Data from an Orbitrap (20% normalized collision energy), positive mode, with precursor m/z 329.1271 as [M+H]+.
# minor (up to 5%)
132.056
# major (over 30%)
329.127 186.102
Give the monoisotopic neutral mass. 328.1203. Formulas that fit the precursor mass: C8H21ClN8O2S (+0.5 ppm), C14H13FN8O (+0.6 ppm), C16H17ClN6 (-1.5 ppm), C14H26Cl2O4 (-3.0 ppm), C13H23ClF2N2OS (+3.2 ppm); 28 CHNOPSFCl formulas within 5 ppm. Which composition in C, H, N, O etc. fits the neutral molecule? C16H17ClN6. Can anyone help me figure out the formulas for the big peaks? 186.102 C11H12N3+. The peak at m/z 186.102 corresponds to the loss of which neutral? C5H6ClN3. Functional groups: nitrile; pyridine; piperidine; pyrimidine; aryl chloride. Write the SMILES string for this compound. CN(c1ncc(Cl)cn1)C1CCN(c2ccnc(C#N)c2)CC1.
